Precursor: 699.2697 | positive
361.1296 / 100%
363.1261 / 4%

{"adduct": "[2M+Na]+", "formula": "C17H23ClN2O3", "instrument": "Bruker timsTOF Pro 2", "collision_energy": "60 eV", "ccs": "256.4"}
